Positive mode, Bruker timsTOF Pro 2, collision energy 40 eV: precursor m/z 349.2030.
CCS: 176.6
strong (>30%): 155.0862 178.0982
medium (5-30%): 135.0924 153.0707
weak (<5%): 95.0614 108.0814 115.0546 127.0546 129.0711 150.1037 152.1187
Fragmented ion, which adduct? [M+H]+
Neutral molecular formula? C21H24N4O
SMILES: CC(NC(=O)N1CCC(c2c[nH]cn2)CC1)c1cccc2ccccc12
